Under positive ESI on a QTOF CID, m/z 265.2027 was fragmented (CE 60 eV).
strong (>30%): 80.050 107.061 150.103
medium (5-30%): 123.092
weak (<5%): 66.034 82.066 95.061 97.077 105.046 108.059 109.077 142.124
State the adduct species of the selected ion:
[M+H]+
What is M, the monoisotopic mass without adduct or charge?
264.1950
Precursor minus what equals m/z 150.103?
C6H13NO
Based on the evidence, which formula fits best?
C14H24N4O
Translate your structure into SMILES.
Cc1cnc(C)c(NCCN2CCOC(C)(C)C2)n1
Which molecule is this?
N-[2-(2,2-dimethylmorpholin-4-yl)ethyl]-3,6-dimethylpyrazin-2-amine
